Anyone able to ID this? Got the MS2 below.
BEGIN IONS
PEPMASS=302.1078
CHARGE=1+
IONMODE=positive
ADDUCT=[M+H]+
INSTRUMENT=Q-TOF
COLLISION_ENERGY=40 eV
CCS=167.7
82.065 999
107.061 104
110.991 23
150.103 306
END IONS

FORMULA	C14H15N5OS
SMILES	n1cccn1C1CN(C(C)c2nnc(-c3cccs3)o2)C1
